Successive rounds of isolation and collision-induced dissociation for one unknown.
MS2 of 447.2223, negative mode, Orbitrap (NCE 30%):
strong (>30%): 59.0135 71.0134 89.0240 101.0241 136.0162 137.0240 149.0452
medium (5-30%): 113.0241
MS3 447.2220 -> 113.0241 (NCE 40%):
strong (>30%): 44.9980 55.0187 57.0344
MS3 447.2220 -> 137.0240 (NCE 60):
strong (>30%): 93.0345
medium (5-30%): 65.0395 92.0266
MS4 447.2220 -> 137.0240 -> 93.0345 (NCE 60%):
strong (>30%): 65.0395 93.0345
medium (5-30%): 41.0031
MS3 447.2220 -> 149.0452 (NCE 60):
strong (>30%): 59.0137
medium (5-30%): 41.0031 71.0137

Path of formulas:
C21H35O10- -(C16H30O7)-> C5H5O3-
C21H35O10- -(C14H30O7)-> C7H5O3- -(CO2)-> C6H5O-
C21H35O10- -(C16H26O5)-> C5H9O5-
Adduct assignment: [M-H]-. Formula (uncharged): C21H36O10. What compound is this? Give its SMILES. CC(C)=CCCC(C)=CCOC1OC(COC2OCC(O)(CO)C2O)C(O)C(O)C1O.
